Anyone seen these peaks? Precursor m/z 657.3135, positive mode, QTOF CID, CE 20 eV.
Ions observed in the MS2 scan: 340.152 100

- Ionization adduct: [2M+Na]+
- Neutral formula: C18H23NO4
